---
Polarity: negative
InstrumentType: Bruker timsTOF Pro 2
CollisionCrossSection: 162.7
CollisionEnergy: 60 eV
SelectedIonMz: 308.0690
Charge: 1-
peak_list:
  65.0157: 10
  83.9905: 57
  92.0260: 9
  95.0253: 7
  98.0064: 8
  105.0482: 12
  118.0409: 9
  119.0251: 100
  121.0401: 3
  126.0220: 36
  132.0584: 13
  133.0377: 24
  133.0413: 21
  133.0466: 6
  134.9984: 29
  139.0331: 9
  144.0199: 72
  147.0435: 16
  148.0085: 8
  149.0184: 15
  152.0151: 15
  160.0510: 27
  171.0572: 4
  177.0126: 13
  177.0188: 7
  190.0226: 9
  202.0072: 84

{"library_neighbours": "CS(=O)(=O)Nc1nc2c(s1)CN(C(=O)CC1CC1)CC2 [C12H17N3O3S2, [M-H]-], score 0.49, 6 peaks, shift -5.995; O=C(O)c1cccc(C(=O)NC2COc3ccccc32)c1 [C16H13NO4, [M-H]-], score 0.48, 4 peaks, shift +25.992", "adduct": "[M-H]-", "candidate_formulas": "C11H14F3N3O2S (+1.3 ppm), C16H11F4NO (-4.5 ppm), C11H9F2N7O2 (-7.4 ppm), C17H12FN3S (+8.7 ppm); 58 CHNOPSFCl formulas within 10 ppm", "formula": "C11H14F3N3O2S", "fragments": "177.0126 C8H5N2OS-, 171.0572 C7H8FN2O2-, 149.0184 C7H5N2S-, 139.0331 C6H7N2S-, 133.0466 C6H7F2O-", "smiles": "O=C(NCc1nccs1)C1COCCN1CC(F)(F)F", "name": "N-[(1,3-thiazol-2-yl)methyl]-4-(2,2,2-trifluoroethyl)morpholine-3-carboxamide"}
